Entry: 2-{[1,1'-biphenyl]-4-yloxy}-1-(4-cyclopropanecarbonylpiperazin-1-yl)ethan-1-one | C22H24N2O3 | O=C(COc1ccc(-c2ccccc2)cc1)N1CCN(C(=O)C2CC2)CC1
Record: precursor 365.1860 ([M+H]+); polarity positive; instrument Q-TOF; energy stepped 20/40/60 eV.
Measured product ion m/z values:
297.161|100 = C18H21N2O2+,365.187|33 = C22H25N2O3+,170.073|16 = C12H10O+,
69.034|13 = C4H5O+,87.092|12 = C4H11N2+,183.081|12 = C13H11O+,
153.070|11 = C12H9+,155.086|7 = C12H11+
CCS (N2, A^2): 196.5
